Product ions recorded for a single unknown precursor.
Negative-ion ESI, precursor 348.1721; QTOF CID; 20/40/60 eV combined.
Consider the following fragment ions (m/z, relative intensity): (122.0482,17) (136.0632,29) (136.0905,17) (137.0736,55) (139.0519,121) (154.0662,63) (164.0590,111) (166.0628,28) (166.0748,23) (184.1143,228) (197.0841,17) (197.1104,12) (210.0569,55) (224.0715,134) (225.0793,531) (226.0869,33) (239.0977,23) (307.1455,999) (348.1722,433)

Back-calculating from [M-H]-, 348.1721 + 1.0073 yields a neutral mass of 349.1794 Da.
Mass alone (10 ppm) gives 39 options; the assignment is C21H23N3O2, error +1.0 ppm, RDBE 12.
Product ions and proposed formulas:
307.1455 C19H19N2O2-, loss of acetonitrile (C2H3N)
184.1143 C13H14N-, loss of C8H8N2O2
164.0590 C8H8N2O2-, loss of C13H14N
154.0662 C11H8N-, loss of C10H14N2O2
139.0519 C6H7N2O2-, loss of C15H15N
137.0736 C7H9N2O-, loss of C14H13NO
Structural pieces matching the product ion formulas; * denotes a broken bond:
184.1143 *N1C2C=C(c3ccccc3)CC1CC2
164.0590 *C(=O)Nc1c(C)noc1C1CC1
137.0736 *Nc1c(C)noc1C1CC1
Candidate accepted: Cc1noc(C2CC2)c1NC(=O)N1C2C=C(c3ccccc3)CC1CC2, C21H23N3O2.
